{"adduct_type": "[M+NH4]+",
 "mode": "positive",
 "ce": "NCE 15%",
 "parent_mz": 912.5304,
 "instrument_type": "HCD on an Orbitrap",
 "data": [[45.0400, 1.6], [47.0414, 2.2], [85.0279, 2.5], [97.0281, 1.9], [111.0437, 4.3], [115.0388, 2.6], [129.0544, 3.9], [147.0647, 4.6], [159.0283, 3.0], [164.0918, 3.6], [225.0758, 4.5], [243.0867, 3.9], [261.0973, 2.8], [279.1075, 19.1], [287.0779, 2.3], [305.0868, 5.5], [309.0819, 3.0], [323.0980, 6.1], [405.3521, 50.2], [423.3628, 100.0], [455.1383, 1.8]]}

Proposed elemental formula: C47H74O16. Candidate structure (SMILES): C1(OC2OCC(O)C(O)C2O)C(OC2CCC3(C)C(CCC4(C)C3C=CC3=C5CC(C)(C)CC(O)C5(C)CCC34C)C2(C)C)OC(C(=O)O)C(O)C1OC1OC(C)C(O)C(O)C1O. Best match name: challenge-149.
